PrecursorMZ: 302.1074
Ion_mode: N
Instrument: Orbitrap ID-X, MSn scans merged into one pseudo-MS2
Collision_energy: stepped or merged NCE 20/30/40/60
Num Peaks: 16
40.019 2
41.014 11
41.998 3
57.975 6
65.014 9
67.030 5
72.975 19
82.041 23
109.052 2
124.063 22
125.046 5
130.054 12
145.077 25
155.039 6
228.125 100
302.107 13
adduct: [M-H]-
neutral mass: 303.1154
candidate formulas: C9H17F4N5S (+2.0 ppm), C13H21NO5S (+2.1 ppm), C14H17N5OS (-2.3 ppm); 17 CHNOPSFCl formulas within 5 ppm
formula: C14H17N5OS
fragments: 155.039 C5H7N4S-; 72.975 C2HOS-; 57.975 CNS-
diagnostic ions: 41.998 = cyanate
groups: amide; thioether; benzene ring; pyrimidine
name: 2-[(4,6-diaminopyrimidin-2-yl)sulfanyl]-N-(1-phenylethyl)acetamide
smiles: CC(NC(=O)CSc1nc(N)cc(N)n1)c1ccccc1
